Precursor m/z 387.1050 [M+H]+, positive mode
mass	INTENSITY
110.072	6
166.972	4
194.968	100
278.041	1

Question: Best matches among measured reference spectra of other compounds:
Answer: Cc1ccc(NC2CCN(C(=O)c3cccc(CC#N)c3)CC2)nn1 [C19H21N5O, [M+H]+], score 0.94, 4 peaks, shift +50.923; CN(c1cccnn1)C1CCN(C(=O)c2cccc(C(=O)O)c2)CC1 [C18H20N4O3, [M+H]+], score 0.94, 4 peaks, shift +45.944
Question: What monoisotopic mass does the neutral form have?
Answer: 386.0968
Question: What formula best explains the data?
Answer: C19H19ClN4OS
Question: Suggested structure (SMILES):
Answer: CN(c1cccnn1)C1CCN(C(=O)c2sc3ccccc3c2Cl)CC1
Question: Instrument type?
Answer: Bruker timsTOF Pro 2
Question: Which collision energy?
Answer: 40 eV
Question: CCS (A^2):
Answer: 191.0
